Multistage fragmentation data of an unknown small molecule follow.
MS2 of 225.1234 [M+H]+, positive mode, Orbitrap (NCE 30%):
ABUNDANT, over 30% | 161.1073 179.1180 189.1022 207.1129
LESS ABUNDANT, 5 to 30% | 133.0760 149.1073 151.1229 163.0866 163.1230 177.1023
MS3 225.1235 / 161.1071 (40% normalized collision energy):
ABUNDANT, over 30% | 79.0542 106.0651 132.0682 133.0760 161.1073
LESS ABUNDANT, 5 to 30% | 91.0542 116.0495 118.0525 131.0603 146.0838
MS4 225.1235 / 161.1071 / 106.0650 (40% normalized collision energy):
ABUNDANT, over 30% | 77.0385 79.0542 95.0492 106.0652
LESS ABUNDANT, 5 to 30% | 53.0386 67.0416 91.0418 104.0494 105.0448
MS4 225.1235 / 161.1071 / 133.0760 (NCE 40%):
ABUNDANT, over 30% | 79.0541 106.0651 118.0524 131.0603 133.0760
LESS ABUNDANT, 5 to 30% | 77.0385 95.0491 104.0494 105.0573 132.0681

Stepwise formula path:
C11H17N2O3+, minus CH4O3 gives C10H13N2+, minus C3H5N gives C7H8N+
C11H17N2O3+, minus CH4O3 gives C10H13N2+, minus C2H4 gives C8H9N2+
{"formula": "C11H16N2O3", "smiles": "CCn1cc(C(=O)O)c(C2CCOCC2)n1"}
